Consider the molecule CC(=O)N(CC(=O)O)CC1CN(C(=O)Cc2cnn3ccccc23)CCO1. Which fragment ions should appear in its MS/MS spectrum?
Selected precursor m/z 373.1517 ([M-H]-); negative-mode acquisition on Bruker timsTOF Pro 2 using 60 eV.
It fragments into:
72.045:38[C3H6NO-] 74.024:10[C2H4NO2-] 96.045:3[C5H6NO-] 102.035:100[C7H4N-] 114.057:8[C5H8NO2-] 117.046:3[C7H5N2-] 157.040:12[C9H5N2O-] 173.093:83[C7H13N2O3-]
